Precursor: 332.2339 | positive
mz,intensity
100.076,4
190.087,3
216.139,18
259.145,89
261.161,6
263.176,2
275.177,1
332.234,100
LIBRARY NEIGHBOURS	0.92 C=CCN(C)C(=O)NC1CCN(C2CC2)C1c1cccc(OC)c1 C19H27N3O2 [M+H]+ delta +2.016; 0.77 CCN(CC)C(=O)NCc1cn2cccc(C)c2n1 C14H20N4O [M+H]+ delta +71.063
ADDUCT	[M+H]+
NEUTRAL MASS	331.2260
CANDIDATE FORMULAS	C19H29N3O2 (+2.0 ppm), C17H34NO3P (-3.0 ppm), C16H30F5N (-9.7 ppm); 13 CHNOPSFCl formulas within 10 ppm
FORMULA	C19H29N3O2
FRAGMENTS	261.161 C15H21N2O2+, 259.145 C15H19N2O2+, 216.139 C14H18NO+
NAME	1-[1-cyclopropyl-2-(3-methoxyphenyl)pyrrolidin-3-yl]-3-methyl-3-(propan-2-yl)urea
SMILES	C1CC1N1CCC(NC(=O)N(C)C(C)C)C1c1cccc(OC)c1
INSTRUMENT	Bruker timsTOF Pro 2
COLLISION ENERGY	20 eV
CCS	186.3
